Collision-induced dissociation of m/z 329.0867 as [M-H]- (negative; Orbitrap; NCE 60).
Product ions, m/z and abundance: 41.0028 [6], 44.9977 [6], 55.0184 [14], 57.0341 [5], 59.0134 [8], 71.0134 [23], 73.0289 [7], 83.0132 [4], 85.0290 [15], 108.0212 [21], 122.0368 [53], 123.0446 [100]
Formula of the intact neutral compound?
C14H18O9
Compound:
Phaseoloidin
Connectivity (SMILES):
O=C(O)Cc1cc(O)ccc1OC1OC(CO)C(O)C(O)C1O
